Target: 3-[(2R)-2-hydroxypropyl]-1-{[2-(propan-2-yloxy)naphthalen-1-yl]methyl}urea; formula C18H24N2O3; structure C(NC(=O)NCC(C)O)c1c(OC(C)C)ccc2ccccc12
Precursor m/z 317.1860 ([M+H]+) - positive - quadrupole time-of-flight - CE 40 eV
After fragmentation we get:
m_z = [157.0655, 129.0705, 128.0626, 145.0656]
ab = [999, 418, 63, 22]
ion = ["C11H9O+", "C10H9+", "C10H8+", "C10H9O+"]
